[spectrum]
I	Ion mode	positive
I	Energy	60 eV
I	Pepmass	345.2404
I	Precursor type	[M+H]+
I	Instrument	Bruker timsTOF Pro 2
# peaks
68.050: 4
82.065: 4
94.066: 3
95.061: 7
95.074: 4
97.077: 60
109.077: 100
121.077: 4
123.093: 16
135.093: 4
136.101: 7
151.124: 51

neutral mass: 344.2325
precursor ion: C18H29N6O+
fragments: 151.124 C9H15N2+, 123.093 C7H11N2+, 97.077 C5H9N2+
formula: C18H28N6O
rdbe: 8
groups: methoxy; tertiary amine; piperazine; pyrazole
smiles: COc1cncc(N2CCN(Cc3cn(C)nc3C(C)(C)C)CC2)n1
